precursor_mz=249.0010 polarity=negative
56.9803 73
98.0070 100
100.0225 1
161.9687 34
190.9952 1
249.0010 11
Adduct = [M-H]-
Candidate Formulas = C7H10N2O4S2 (+0.3 ppm), C7H7F5O2S (-1.7 ppm), C15H6O2S (-2.3 ppm), C8H9ClFN2O2P (+3.4 ppm); 17 CHNOPSFCl formulas within 5 ppm
Formula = C7H10N2O4S2
Precursor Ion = C7H9N2O4S2-
Fragments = 161.9687 C4H4NO2S2-, 98.0070 C4H4NS-
Smiles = N(C)(CC(=O)O)S(=O)(=O)c1cnc(C)s1
Instrument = Orbitrap ID-X, MSn scans merged into one pseudo-MS2
Collision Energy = NCE 15/20/40/60 merged
